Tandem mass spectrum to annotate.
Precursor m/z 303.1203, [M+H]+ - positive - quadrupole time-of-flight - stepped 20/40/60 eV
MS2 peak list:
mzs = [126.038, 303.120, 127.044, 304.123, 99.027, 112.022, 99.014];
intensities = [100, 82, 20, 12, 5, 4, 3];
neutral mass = 302.1123
precursor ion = C13H23N2O2S2+
fragments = 126.038 C6H8NS+; 112.022 C5H6NS+
formula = C13H22N2O2S2
rdbe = 4
groups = sulfonamide, thiazole
smiles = Cc1ncsc1CCS(=O)(=O)N(C)C1CC(C)(C)C1
